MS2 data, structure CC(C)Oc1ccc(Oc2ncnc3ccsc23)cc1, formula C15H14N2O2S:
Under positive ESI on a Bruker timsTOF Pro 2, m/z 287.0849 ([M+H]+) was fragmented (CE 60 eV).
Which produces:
strong (>30%): 70.995 98.006 126.001
medium (5-30%): 93.034 108.998 120.045 136.009 153.012
Collision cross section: 171.8
